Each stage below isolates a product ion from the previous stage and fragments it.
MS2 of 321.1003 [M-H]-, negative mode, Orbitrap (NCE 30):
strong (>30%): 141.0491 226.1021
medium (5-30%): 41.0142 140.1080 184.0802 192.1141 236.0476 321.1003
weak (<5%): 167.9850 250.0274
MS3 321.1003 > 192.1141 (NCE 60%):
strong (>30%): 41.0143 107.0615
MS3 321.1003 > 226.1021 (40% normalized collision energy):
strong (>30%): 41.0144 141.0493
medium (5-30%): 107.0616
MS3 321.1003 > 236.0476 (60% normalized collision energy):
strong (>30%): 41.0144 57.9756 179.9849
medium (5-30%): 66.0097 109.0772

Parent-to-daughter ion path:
C12H16F3N4OS- -(C4H7NO)-> C8H9F3N3S-
Formula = C12H17F3N4OS
Smiles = CCCNC(=O)C1CCCN(c2nc(C(F)(F)F)ns2)C1
